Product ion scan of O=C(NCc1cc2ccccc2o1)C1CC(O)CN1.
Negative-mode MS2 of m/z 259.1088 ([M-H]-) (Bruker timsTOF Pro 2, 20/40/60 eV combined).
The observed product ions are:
- over 30%: 117.0348 [C8H5O-] 259.1085 [C14H15N2O3-]
- 5 to 30%: 119.0503 [C8H7O-] 144.0444 [C9H6NO-] 146.0609 [C9H8NO-] 153.0660 158.0603 [C10H8NO-] 160.0768 [C10H10NO-]
Collision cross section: 164.4
